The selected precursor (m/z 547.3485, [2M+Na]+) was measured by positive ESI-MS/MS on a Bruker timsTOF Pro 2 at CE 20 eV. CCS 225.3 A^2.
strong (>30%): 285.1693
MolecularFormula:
C14H22N4O
